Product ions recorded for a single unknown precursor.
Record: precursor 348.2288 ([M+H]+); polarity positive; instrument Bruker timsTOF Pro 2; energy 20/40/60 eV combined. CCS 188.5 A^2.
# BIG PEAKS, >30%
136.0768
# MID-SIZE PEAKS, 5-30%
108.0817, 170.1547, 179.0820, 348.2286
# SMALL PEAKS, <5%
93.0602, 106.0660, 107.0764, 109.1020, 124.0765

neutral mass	347.2209
precursor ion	C19H30N3O3+
fragments	179.0820 C9H11N2O2+; 170.1547 C10H20NO+; 136.0768 C8H10NO+; 108.0817 C7H10N+
formula	C19H29N3O3
rdbe	7
groups	urea, pyridine
smiles	Cc1ccc(CNC(=O)N2CC3(CCOCC3)C2C(C)C)c(=O)n1C
